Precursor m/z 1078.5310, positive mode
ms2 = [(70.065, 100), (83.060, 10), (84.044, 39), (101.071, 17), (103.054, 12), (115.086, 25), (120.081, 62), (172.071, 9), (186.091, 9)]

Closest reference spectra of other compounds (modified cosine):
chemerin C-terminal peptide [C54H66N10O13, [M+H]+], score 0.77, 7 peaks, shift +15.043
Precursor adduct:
[M+H]+
Neutral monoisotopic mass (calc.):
1077.5243
Which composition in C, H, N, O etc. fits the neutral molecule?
C50H71N13O14
Precursor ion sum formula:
C50H72N13O14+
Tentative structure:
CCC(C)C(NC(=O)C(Cc1ccccc1)NC(=O)C(CCC(N)=O)NC(=O)CNC(=O)C(CC(N)=O)NC(=O)C(CCC(N)=O)NC(=O)C1CCCN1C(=O)C(CCC(N)=O)NC(=O)C(N)Cc1ccccc1)C(=O)O
Name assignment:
Nucleoprotein (396-404)
MS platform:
Orbitrap ID-X
Energy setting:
NCE 60
